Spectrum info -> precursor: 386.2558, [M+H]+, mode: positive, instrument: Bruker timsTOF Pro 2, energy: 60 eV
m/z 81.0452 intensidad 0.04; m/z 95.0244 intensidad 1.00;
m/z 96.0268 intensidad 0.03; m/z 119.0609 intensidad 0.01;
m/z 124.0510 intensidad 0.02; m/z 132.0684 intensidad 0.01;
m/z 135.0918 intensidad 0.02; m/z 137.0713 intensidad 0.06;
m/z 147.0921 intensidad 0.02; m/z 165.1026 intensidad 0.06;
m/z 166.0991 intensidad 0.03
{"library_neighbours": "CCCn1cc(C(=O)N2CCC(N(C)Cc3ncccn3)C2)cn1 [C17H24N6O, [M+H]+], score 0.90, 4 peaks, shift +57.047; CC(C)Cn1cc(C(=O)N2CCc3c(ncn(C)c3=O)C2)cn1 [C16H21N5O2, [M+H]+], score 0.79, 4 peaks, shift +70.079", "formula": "C21H31N5O2", "rdbe": "9", "smiles": "CCCn1nccc1C(=O)N1CC2(CCOCC2)C1c1cnn(C(C)(C)C)c1"}
